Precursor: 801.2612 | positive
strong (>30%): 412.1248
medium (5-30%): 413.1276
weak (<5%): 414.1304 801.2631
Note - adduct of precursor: [2M+Na]+. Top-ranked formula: C20H18F3N3O2. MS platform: Bruker timsTOF Pro 2. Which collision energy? 20 eV. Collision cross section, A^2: 285.4.
